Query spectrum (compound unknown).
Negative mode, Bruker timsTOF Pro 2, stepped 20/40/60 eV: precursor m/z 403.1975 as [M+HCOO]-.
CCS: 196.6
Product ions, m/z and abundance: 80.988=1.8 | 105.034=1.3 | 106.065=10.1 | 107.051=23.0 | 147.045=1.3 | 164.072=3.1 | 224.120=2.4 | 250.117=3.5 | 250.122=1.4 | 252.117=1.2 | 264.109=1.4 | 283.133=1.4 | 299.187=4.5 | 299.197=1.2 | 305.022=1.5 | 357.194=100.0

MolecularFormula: C19H26N4O3
Give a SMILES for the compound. Cc1ccc(OCC(=O)NCC2OCCN(C)C2c2cncn2C)cc1
Identify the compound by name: N-{[(2S,3S)-4-methyl-3-(1-methyl-1H-imidazol-5-yl)morpholin-2-yl]methyl}-2-(4-methylphenoxy)acetamide
